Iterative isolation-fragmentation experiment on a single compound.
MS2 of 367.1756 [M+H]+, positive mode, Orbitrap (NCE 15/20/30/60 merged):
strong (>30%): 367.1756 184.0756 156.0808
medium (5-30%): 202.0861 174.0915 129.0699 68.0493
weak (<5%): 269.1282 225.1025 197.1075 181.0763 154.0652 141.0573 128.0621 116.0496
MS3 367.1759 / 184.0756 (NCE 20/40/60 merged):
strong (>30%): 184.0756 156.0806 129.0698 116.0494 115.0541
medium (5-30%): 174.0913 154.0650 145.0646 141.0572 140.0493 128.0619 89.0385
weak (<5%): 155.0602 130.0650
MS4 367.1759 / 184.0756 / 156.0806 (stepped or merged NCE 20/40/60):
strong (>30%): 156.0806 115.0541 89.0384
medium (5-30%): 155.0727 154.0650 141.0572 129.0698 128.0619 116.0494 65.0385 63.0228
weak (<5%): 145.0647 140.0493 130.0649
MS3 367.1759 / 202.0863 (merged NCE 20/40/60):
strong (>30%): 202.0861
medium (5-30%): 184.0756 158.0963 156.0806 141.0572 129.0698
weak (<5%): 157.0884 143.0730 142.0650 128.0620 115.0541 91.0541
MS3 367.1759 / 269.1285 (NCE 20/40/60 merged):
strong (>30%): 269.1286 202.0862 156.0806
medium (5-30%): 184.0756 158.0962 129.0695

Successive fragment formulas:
C20H23N4O3+, minus C8H13N3O2 gives C12H10NO+, minus CO gives C11H10N+
C20H23N4O3+, minus C4H6N2O gives C16H17N2O2+
What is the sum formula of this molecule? C20H22N4O3. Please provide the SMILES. CCc1nnc(C2CC(O)CN2C(=O)c2cc3ccc(C)cc3nc2C)o1.
